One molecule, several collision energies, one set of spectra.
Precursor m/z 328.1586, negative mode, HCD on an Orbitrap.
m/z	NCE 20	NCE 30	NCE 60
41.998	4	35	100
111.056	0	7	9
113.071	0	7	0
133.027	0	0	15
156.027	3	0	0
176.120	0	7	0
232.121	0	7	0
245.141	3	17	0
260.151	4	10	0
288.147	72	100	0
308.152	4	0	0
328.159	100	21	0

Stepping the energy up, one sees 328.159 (C14H20F2N5O2-) lose its lead to 41.998 (CNO-).
Q: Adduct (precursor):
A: [M-H]-
Q: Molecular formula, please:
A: C14H21F2N5O2
Q: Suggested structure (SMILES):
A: CC(C)Cn1ncc(NC(=O)N2CCNC(=O)C2C)c1C(F)F
